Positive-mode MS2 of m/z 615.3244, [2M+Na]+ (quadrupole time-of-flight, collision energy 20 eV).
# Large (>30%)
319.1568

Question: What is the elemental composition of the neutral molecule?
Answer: C14H24N4OS
Question: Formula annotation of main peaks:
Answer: 319.1568 C14H24N4NaOS+
